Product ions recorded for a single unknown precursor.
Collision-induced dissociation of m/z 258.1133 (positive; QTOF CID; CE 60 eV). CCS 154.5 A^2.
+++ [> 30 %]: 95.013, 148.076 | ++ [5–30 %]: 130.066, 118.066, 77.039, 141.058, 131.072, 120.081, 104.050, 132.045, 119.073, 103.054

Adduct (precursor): [M+H]+. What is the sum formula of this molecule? C15H15NO3. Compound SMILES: COc1ccc2c(c1)CCCN2C(=O)c1ccco1.
